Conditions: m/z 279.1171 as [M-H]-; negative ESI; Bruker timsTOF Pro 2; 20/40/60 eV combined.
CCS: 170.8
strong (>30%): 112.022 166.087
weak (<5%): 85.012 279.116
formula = C14H20N2O2S
smiles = C12CCC(C1)C(NC(=O)Nc1ccc(C)s1)C2CO
name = 1-[3-(hydroxymethyl)bicyclo[2.2.1]heptan-2-yl]-3-(5-methylthiophen-2-yl)urea
